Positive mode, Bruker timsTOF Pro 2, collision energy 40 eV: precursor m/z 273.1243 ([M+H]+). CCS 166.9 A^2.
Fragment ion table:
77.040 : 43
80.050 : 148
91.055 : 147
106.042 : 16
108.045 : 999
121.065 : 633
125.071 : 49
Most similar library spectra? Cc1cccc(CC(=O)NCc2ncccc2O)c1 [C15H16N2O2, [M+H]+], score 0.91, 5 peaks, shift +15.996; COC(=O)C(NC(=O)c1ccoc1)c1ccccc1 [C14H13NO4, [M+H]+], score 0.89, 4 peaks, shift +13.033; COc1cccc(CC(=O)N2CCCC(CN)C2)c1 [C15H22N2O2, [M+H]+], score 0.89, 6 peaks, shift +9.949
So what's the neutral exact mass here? 272.1161
Elemental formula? C15H16N2O3
Main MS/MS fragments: 121.065 C8H9O+; 108.045 C6H6NO+; 80.050 C5H6N+
Substructures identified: amide; methoxy; benzene ring; pyridine
Structure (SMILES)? COc1cccc(CC(=O)NCc2ncccc2O)c1
